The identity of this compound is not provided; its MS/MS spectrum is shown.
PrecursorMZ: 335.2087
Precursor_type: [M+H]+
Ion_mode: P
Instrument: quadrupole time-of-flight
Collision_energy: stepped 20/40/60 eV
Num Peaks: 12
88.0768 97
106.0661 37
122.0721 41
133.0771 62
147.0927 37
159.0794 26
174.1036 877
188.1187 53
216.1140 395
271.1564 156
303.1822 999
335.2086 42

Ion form [M+H]+; neutral M computed as 335.2087 - 1.0073 = 334.2014.
For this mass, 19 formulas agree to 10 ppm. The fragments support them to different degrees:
C17H26N4O3 +2.8 ppm, 94%
C15H23FN8 -4.6 ppm, 61%
C11H27N8O2P +5.9 ppm, 63%
Note: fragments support C17H26N4O3 best. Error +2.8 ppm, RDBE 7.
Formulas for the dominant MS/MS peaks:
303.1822 C16H23N4O2+, loss of methanol (CH4O)
271.1564 C15H19N4O+, loss of C2H8O2
216.1140 C12H14N3O+, loss of C5H13NO2
188.1187 C11H14N3+, loss of C6H13NO3
174.1036 C10H12N3+, loss of C7H15NO3
88.0768 C4H10NO+, loss of C13H17N3O2
Likely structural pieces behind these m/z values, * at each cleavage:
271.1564 *C(*)C(C)NC(=O)CCc1c(C)nc2cc(C)nn2c1C
216.1140 *C(=O)CCc1c(C)nc2cc(C)nn2c1C
188.1187 *CCc1c(C)nc2cc(C)nn2c1C
174.1036 *Cc1c(C)nc2cc(C)nn2c1C
Hit: N-(1,1-dimethoxypropan-2-yl)-3-{2,5,7-trimethylpyrazolo[1,5-a]pyrimidin-6-yl}propanamide, C17H26N4O3, COC(OC)C(C)NC(=O)CCc1c(C)nc2cc(C)nn2c1C
Why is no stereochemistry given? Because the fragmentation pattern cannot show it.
